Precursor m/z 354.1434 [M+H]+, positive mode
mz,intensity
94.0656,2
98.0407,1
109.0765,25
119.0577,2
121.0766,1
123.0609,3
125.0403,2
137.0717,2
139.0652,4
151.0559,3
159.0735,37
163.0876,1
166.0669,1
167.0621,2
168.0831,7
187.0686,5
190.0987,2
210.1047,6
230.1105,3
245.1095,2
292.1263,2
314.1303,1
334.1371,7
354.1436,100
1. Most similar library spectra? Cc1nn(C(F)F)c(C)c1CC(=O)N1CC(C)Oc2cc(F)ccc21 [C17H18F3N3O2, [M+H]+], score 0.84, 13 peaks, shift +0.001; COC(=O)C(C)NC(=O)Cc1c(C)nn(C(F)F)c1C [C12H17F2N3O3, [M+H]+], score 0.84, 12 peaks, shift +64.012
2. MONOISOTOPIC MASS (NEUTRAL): 353.1351
3. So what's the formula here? C17H18F3N3O2
4. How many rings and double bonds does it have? 9
5. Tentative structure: n1c(C)c(CC(=O)N2CCOc3cccc(F)c3C2)c(C)n1C(F)F
6. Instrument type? Bruker timsTOF Pro 2
7. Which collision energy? stepped 20/40/60 eV
8. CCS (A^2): 177.6
